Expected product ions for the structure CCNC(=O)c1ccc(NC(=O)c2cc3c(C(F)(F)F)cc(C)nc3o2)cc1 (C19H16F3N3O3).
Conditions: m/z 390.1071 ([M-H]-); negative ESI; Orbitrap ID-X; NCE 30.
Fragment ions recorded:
s (> 30 %):
189.067,200.032
m (5–30 %):
92.050,118.030
